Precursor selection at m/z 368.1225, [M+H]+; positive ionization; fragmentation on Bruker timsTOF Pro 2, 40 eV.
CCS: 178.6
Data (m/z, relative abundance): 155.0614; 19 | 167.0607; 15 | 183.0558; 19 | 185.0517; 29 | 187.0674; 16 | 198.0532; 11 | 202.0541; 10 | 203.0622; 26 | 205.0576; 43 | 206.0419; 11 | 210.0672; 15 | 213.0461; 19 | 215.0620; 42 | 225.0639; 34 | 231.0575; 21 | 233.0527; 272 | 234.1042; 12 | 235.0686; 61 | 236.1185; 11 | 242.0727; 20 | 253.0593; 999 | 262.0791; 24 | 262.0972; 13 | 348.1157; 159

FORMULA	C17H16F3N3O3
SMILES	Cc1ccccc1-n1ncc(C(=O)N2CCC(C(=O)O)C2)c1C(F)(F)F
